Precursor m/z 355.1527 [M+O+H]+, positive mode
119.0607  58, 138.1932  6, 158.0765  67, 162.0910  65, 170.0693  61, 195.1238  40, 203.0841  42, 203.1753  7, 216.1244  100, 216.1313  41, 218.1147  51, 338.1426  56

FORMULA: C17H18N6O2
FRAGMENTS: 216.1244 C11H14N5+; 170.0693 C10H8N3+; 119.0607 C7H7N2+
SMILES: Cn1cc(-c2nc3n(c2NC(=O)c2cccc(=O)[nH]2)CCCC3)cn1
INSTRUMENT: Bruker timsTOF Pro 2
COLLISION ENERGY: 40 eV
CCS: 188.1
